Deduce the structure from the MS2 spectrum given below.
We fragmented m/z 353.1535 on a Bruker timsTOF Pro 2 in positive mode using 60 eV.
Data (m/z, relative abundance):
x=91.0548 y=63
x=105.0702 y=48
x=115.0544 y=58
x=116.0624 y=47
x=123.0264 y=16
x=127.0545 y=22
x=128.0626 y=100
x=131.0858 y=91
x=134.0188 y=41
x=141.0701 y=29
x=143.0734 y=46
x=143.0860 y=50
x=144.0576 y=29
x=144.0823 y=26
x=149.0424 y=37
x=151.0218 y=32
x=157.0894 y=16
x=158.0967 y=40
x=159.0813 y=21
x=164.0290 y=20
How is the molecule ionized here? [M+H]+. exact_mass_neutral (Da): 352.1457. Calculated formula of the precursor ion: C17H25N2O4S+. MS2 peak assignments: 143.0860 C11H11+; 131.0858 C10H11+; 128.0626 C10H8+; 115.0544 C9H7+; 91.0548 C7H7+. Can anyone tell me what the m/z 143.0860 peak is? C11H11+. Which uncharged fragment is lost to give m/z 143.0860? C6H14N2O4S. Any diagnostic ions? 91.0548 = benzyl/tropylium. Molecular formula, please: C17H24N2O4S. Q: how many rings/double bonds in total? 7. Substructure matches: carboxylic acid; sulfonamide; benzene ring; pyrrolidine. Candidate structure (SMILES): Cc1cccc(C2CN(S(=O)(=O)N(C)CC3CC3)CC2C(=O)O)c1.
